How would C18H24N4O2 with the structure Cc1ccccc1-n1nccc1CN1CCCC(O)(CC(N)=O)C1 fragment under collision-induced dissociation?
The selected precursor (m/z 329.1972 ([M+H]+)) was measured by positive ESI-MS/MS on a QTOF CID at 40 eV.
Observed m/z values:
mz_values = np.array([117.070,127.055,130.066,131.073,144.081,154.066,156.069,170.084,171.092])
intensity_values = np.array([2,2,4,5,23,6,19,3,100])
ann = ["","","","","","C11H8N+","C10H8N2+","C11H10N2+","C11H11N2+"]
